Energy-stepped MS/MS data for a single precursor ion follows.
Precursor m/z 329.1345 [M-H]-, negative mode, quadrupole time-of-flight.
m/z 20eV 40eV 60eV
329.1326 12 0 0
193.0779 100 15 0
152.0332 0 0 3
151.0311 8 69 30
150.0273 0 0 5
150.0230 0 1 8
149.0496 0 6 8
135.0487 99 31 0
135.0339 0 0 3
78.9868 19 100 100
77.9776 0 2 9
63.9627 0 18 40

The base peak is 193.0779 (C10H10FN2O-) when the collision energy is low and 78.9868 (CH3O2S-) when it is high.
Assigned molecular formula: C15H23FN2O3S
Top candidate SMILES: CC(C)Nc1cc(F)ccc1NC(=O)CS(=O)(=O)C(C)(C)C
